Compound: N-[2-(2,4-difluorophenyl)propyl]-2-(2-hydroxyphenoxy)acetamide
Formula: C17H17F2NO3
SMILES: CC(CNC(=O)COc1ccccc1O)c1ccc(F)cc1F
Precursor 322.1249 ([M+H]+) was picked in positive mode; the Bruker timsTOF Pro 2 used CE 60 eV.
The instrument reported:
72.045 3
77.040 10
95.050 5
101.021 4
101.039 2
107.030 4
121.046 2
127.036 100
133.045 5
139.036 5
141.052 2
153.052 14
